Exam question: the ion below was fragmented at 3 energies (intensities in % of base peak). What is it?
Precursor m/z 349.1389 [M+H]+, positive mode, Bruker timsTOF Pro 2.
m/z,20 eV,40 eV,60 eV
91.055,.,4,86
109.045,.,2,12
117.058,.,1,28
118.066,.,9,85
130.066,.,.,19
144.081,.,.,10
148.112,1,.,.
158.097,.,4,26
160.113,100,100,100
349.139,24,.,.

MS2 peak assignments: 158.097 C11H12N+; 144.081 C10H10N+; 130.066 C9H8N+; 118.066 C8H8N+; 117.058 C8H7N+; 109.045 C7H6F+
Based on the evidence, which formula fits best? C18H21FN2O2S
Report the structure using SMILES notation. O=S(=O)(Cc1cccc(F)c1)NCc1ccccc1N1CCCC1
Which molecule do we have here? 1-(3-fluorophenyl)-N-{[2-(pyrrolidin-1-yl)phenyl]methyl}methanesulfonamide
